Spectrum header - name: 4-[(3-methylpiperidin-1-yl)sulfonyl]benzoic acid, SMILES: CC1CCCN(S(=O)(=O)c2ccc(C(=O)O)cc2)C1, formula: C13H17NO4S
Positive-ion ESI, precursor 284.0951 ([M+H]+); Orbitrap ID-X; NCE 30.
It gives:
mass = [84.0804, 99.1039, 98.0961, 44.0493, 55.0539, 284.0962, 79.0210, 184.9903]
y = [100, 94, 76, 24, 23, 16, 15, 14]
ion = ["C5H10N+", "", "", "C2H6N+", "C4H7+", "C13H18NO4S+", "", "C7H5O4S+"]
